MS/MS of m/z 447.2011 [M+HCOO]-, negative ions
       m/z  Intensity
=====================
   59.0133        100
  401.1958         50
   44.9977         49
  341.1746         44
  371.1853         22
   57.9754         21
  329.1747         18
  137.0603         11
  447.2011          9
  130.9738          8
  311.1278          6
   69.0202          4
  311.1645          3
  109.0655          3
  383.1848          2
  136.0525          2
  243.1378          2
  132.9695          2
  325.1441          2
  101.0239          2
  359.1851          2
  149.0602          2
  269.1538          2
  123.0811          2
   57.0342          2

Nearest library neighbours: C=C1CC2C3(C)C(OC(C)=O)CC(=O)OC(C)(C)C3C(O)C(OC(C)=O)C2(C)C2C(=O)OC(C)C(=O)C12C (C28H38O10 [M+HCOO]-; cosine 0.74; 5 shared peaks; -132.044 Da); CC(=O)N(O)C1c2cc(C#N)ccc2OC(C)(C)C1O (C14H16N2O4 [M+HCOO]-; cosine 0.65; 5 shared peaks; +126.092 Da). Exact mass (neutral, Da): 402.2042. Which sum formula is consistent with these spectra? C23H30O6. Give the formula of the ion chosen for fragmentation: C24H31O8-. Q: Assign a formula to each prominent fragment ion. 401.1958 C23H29O6-; 371.1853 C22H27O5-; 341.1746 C21H25O4-; 329.1747 C20H25O4-; 311.1278 C19H19O4-; 137.0603 C8H9O2-; 59.0133 C2H3O2-; 44.9977 CHO2-. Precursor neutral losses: CH2O2 (formic acid from the adduct) to 401.1958. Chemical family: Pregnane steroids. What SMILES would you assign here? CC(=O)OCC(=O)C1(O)CCC2C3CCC4=CC(=O)CCC4(C)C3C(=O)CC21C. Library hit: Cortisone acetate. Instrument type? Orbitrap ID-X, MSn scans merged into one pseudo-MS2. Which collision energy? merged NCE 15/20/40/60.
